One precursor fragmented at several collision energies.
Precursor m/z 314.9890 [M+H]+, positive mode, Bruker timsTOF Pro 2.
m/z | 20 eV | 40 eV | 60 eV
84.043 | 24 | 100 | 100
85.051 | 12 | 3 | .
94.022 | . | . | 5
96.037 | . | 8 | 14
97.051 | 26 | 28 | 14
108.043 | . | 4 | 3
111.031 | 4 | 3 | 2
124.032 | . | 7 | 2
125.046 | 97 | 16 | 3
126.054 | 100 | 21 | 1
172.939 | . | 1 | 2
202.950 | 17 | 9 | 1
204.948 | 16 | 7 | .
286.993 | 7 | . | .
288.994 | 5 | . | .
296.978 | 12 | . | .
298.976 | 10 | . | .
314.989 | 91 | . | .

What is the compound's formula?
C10H8BrFN4O2
Compound:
2-(4-bromo-2-fluorophenoxy)-N-(4H-1,2,4-triazol-3-yl)acetamide
Enter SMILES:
O=C(COc1ccc(Br)cc1F)Nc1nnc[nH]1
